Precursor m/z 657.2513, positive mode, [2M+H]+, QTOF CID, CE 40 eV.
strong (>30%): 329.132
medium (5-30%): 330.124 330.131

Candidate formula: C18H17FN2O3
